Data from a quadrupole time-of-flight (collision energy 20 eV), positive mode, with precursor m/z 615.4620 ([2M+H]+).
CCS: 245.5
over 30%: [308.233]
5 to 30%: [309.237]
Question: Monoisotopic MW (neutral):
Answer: 307.2260
Question: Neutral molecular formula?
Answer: C17H29N3O2
Question: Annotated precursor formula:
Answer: C34H59N6O4+
